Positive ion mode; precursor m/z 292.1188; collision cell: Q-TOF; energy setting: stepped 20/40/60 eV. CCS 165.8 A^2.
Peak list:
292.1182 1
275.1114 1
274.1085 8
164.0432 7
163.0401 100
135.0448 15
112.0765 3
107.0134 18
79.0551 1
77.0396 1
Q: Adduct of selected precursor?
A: [M+H]+
Q: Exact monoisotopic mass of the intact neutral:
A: 291.1107
Q: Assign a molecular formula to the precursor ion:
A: C15H18NO5+
Q: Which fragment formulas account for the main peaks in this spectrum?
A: 274.1085 C15H16NO4+; 163.0401 C9H7O3+; 135.0448 C8H7O2+; 107.0134 C6H3O2+
Q: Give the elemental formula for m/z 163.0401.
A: C9H7O3+
Q: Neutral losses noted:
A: H2O (water) to 274.1085
Q: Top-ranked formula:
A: C15H17NO5
Q: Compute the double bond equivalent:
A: 8
Q: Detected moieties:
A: carboxylic acid, amide, benzene ring
Q: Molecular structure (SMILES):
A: O=C(NC1CCCC1C(=O)O)c1ccc2c(c1)OCCO2
